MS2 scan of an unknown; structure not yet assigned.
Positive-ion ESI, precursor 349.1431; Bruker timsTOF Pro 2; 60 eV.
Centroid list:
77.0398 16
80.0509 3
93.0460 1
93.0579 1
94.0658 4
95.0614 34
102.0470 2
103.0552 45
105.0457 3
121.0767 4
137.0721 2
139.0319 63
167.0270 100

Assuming [M+H]+, subtracting the adduct gives 349.1431 - 1.0073 = 348.1358 Da for the neutral.
Accurate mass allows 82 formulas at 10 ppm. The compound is C17H21ClN4O2 (+1.5 ppm, 9 rings plus double bonds).
Main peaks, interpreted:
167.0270 C9H8ClO+, loss of C8H14N4O
139.0319 C8H8Cl+, loss of C9H14N4O2
103.0552 C8H7+, loss of C9H15ClN4O2
95.0614 C5H7N2+, loss of C12H15ClN2O2
77.0398 C6H5+, loss of C11H17ClN4O2; phenyl
Fragment-to-structure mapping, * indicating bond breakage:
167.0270 *C(=O)c1cc(C)c(C)cc1Cl
139.0319 *c1cc(C)c(C)cc1Cl
103.0552 *c1cc(C)c(C)cc1*
95.0614 *Cc1cnn(C)c1
Our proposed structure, Cc1cc(Cl)c(C(=O)NCC(Cc2cnn(C)c2)C(N)=O)cc1C, matches the formula C17H21ClN4O2.
